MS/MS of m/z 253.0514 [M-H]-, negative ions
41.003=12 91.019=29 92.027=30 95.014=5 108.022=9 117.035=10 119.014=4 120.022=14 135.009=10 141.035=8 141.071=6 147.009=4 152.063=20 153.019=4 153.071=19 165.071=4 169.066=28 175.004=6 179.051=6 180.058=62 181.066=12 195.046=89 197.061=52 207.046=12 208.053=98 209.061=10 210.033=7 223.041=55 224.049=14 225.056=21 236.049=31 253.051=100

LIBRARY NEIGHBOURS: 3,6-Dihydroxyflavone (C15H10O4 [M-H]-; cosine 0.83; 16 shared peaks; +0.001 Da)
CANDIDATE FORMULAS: C8H16ClN2O3P (-0.1 ppm), C16H6N4 (-2.2 ppm), C15H10O4 (+3.0 ppm), C13H15FS2 (-4.9 ppm); 13 CHNOPSFCl formulas within 5 ppm
FORMULA: C15H10O4
CLASS: Flavonoids
NP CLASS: Shikimates and Phenylpropanoids / Flavonoids / Flavonols
GROUPS: phenol; benzene ring
SMILES: Oc1ccc2c(=O)c(O)c(-c3ccccc3)oc2c1
NAME: 3,7-dihydroxyflavone
REPORTED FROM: Zuccagnia punctata
INSTRUMENT: Orbitrap ID-X
COLLISION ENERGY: NCE 60%
